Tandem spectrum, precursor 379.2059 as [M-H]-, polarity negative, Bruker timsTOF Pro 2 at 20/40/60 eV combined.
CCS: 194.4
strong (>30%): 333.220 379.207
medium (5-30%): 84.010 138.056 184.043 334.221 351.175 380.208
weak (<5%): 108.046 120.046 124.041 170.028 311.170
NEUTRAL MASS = 380.2134
FORMULA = C20H32N2O3S
FRAGMENTS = 351.175 C18H27N2O3S-; 333.220 C19H29N2O3-; 184.043 C8H10NO2S-; 138.056 C7H8NO2-; 84.010 C3H2NO2-
SMILES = CCC(C)(C)C1CCC(NC(=O)CN2C(=O)CC3(CCSC3)C2=O)CC1
